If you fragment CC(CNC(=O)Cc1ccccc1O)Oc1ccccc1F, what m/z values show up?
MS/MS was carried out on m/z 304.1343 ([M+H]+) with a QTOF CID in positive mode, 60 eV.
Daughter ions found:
BIG PEAKS:
77.0390, 79.0547, 107.0501
